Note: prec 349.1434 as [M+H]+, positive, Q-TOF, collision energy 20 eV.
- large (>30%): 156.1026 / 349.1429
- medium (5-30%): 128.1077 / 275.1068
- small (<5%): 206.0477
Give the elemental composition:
C17H21ClN4O2
Which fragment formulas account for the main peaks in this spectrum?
275.1068 C14H16ClN4+, 206.0477 C10H9ClN3+, 156.1026 C8H14NO2+, 128.1077 C7H14NO+
Any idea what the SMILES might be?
CCOC(=O)C1CCCN1Cc1nnc(-c2ccc(Cl)cc2)n1C
